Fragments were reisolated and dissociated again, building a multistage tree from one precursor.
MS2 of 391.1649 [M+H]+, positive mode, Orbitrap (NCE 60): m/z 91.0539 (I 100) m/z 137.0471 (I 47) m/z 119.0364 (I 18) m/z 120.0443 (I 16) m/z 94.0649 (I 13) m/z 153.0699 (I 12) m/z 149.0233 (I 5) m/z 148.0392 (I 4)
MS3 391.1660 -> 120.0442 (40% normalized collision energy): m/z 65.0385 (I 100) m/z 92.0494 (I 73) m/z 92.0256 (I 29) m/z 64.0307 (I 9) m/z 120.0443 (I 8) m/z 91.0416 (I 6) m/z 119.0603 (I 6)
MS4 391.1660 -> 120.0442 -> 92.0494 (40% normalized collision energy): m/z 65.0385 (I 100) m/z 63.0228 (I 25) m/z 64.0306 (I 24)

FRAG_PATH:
C23H23N2O4+ -(C16H17NO3)-> C7H6NO+ -(CO)-> C6H6N+
Q: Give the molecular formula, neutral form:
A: C23H22N2O4
Q: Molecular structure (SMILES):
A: CCOc1cc(C=NNc2ccccc2C(=O)O)ccc1OCc1ccccc1
